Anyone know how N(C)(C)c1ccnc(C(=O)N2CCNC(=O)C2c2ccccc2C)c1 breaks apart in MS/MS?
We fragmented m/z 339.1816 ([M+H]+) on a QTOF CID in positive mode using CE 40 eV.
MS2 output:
103.055, 6 (C8H7+)
105.070, 11 (C8H9+)
121.076, 100 (C7H9N2+)
146.097, 4 (C10H12N+)
148.087, 16 (C8H10N3+)
149.071, 7 (C8H9N2O+)
174.091, 4 (C11H12NO+)
178.098, 3 (C9H12N3O+)
189.114, 34 (C10H13N4+)
190.107, 9
191.129, 12 (C10H15N4+)
192.114, 85 (C10H14N3O+)
CCS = 178.2
